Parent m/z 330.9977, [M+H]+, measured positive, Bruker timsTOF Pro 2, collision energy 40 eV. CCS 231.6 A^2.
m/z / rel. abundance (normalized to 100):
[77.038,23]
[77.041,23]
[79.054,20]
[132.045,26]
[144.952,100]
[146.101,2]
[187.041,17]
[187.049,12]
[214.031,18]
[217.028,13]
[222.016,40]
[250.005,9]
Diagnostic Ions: 77.038 = phenyl
Formula: C12H11ClN2O3S2
Rdbe: 8
Name: 3-chloro-N-(4-methyl-3-sulfamoylphenyl)thiophene-2-carboxamide
Smiles: Cc1ccc(NC(=O)c2sccc2Cl)cc1S(N)(=O)=O
